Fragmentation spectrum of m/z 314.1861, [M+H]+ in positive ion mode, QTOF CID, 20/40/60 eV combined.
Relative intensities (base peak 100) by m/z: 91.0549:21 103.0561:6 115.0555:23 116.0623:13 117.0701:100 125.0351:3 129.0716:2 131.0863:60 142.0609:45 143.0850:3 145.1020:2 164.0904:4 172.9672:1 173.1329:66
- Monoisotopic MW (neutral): 313.1790
- What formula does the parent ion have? C18H24N3O2+
- Which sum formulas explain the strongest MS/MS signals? 173.1329 C13H17+; 131.0863 C10H11+; 117.0701 C9H9+
- Fragment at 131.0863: C10H11+
- Loss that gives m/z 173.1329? C5H7N3O2
- Characteristic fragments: 91.0549 = benzyl/tropylium
- What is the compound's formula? C18H23N3O2
- Rings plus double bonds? 9
- Which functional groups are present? amide, benzene ring
- Top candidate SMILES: Cc1nnc(CC(=O)NC2CC(C)(C)CCc3ccccc32)o1
